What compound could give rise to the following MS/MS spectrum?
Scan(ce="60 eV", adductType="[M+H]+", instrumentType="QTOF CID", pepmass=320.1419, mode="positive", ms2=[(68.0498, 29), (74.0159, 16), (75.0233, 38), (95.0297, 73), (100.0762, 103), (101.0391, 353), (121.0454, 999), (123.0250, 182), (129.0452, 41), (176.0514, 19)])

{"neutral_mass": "319.1332", "precursor_ion": "C16H19FN3O3+", "fragments": "129.0452 C8H5N2+; 100.0762 C5H10NO+; 95.0297 C6H4F+", "formula": "C16H18FN3O3", "rdbe": "9", "groups": "amide; methoxy; tertiary amine; benzene ring; pyrrolidine; aryl fluoride", "smiles": "COC1CC(C(N)=O)N(Cc2ncc(-c3cccc(F)c3)o2)C1"}
